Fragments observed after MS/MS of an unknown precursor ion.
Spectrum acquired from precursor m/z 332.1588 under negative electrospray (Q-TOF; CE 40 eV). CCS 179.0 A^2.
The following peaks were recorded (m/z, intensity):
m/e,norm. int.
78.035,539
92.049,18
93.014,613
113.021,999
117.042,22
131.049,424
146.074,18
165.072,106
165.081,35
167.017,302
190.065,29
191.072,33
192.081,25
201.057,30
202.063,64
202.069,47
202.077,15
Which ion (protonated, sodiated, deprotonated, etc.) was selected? [M-H]-. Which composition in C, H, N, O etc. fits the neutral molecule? C18H21F2N3O. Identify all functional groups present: urea; benzene ring; pyridine; aryl fluoride. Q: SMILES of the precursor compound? CC(C)C(NC(=O)N(C)Cc1ccncc1)c1ccc(F)cc1F.
